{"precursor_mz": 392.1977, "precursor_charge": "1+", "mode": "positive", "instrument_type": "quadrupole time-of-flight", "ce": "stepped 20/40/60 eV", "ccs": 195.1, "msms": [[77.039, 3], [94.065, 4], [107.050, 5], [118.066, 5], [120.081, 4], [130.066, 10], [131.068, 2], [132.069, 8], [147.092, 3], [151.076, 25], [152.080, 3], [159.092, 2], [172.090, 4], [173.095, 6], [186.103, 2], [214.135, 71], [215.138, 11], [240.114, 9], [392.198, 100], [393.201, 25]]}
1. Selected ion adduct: [M+H]+
2. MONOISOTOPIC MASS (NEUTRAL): 391.1896
3. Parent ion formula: C23H26N3O3+
4. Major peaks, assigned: 240.114 C14H14N3O+, 214.135 C13H16N3+, 151.076 C9H11O2+, 130.066 C9H8N+, 120.081 C8H10N+, 118.066 C8H8N+, 107.050 C7H7O+, 77.039 C6H5+
5. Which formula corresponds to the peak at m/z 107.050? C7H7O+
6. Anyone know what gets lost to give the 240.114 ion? C9H12O2
7. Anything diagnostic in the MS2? 107.050 = hydroxybenzyl; 77.039 = phenyl
8. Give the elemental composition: C23H25N3O3
9. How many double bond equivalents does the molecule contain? 13
10. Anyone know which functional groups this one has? amide; methoxy; benzene ring; pyrazole
11. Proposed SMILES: O(C)c1cc(CC(=O)Nc2c(C)c(C3CC3)nn2-c2ccccc2)ccc1OC
